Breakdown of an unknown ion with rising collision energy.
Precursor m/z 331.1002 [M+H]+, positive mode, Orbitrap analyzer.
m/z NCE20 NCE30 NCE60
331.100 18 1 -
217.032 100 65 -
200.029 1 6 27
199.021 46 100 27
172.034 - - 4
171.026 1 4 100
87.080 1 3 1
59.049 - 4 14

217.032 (C12H9O2S+) is most intense at low collision energy but is overtaken by 171.026 (C11H7S+) at high collision energy.
1. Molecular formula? C18H18O4S
2. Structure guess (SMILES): CCOC(=O)C(C)(C)Oc1cccc2c3ccccc3[s+]([O-])c12
